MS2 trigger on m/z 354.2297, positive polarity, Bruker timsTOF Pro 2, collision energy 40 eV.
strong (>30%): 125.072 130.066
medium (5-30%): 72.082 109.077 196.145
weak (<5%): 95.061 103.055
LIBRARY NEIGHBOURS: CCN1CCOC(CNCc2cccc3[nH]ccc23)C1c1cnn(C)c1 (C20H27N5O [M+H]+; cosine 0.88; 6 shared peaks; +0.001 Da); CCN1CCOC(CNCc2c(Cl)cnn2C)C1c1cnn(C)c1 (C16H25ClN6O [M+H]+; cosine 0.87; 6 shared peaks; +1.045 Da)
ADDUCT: [M+H]+
FORMULA: C20H27N5O
FRAGMENTS: 196.145 C10H18N3O+, 130.066 C9H8N+, 125.072 C6H9N2O+, 109.077 C6H9N2+, 72.082 C4H10N+
SMILES: n1(C)cc(C2C(CNCc3cccc4cc[nH]c34)OCCN2CC)cn1
